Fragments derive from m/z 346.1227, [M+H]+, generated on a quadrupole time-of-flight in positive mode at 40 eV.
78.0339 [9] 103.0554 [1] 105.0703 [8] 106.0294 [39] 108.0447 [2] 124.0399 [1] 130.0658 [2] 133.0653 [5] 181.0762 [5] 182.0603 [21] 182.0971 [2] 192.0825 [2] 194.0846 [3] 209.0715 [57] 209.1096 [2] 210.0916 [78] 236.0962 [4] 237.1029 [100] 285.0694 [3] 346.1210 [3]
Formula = C17H19N3O3S
Fragments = 285.0694 C15H13N2O2S+; 237.1029 C15H13N2O+; 209.0715 C13H9N2O+; 181.0762 C12H9N2+; 106.0294 C6H4NO+; 105.0703 C8H9+; 78.0339 C5H4N+
Smiles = CN(C)S(=O)(=O)c1ccc2c(c1)N(C(=O)c1cccnc1)CCC2
Name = N,N-dimethyl-1-(pyridine-3-carbonyl)-1,2,3,4-tetrahydroquinoline-7-sulfonamide
